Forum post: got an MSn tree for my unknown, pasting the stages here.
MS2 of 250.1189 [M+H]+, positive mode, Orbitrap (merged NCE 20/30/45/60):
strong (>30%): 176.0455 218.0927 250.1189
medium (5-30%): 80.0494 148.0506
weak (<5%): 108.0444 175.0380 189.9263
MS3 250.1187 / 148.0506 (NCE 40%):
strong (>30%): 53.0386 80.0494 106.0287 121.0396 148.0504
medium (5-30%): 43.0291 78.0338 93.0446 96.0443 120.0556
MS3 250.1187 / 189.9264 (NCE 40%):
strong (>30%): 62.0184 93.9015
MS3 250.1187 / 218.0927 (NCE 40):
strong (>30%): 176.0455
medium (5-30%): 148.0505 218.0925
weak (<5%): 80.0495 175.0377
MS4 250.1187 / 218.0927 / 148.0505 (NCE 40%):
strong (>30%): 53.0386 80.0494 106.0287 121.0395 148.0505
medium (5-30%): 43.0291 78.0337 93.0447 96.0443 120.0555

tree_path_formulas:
C12H16N3O3+, minus C5H10O2 gives C7H6N3O+
C12H16N3O3+, minus CH4O gives C11H12N3O2+, minus C4H6O gives C7H6N3O+
formula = C12H15N3O3
smiles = CCCOc1ccc2nc(NC(=O)OC)[nH]c2c1
name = Oxibendazole
